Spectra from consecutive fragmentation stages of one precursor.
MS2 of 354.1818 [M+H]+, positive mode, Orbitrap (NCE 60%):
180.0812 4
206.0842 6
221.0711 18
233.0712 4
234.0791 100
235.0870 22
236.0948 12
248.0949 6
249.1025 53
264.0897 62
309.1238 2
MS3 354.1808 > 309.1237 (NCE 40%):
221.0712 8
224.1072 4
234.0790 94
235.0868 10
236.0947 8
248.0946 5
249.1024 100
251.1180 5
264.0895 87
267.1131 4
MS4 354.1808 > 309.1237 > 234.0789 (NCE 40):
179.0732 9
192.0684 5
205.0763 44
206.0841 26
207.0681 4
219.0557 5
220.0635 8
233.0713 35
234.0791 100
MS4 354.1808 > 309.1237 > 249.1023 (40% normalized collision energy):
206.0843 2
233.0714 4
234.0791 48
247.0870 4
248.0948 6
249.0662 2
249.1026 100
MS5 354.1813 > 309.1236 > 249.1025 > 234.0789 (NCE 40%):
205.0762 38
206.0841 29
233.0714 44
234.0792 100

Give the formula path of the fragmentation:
C20H24N3O3+ -(C2H7N)-> C18H17N2O3+ -(C3H7O2)-> C15H10N2O+
C20H24N3O3+ -(C2H7N)-> C18H17N2O3+ -(C2H4O2)-> C16H13N2O+ -(CH3)-> C15H10N2O+
Q: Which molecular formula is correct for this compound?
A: C20H23N3O3
Q: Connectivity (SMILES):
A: COc1cc(-c2cn(C)c(=O)c3cnccc23)cc(OC)c1CN(C)C
